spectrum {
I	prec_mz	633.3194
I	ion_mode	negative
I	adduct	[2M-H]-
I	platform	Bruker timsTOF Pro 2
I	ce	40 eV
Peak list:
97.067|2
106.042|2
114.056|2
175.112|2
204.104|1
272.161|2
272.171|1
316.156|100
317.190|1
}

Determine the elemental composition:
C18H23NO4
SMILES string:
O=C(O)C1CCN(C(=O)C(OC2CCCC2)c2ccccc2)C1
Identity:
1-[2-(cyclopentyloxy)-2-phenylacetyl]pyrrolidine-3-carboxylic acid
